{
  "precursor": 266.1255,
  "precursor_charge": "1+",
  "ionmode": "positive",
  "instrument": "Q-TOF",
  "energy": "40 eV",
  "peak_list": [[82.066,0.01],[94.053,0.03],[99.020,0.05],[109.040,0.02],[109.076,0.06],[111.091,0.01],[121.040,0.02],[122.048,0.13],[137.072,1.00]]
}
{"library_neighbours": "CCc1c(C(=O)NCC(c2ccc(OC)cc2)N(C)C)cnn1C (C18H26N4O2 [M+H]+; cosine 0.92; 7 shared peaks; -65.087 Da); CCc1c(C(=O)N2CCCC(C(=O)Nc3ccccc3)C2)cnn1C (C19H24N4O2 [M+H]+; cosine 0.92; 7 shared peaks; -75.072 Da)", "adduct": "[M+H]+", "formula": "C11H15N5O3", "smiles": "CCc1c(C(=O)N(C)Cc2noc(O)n2)cnn1C"}
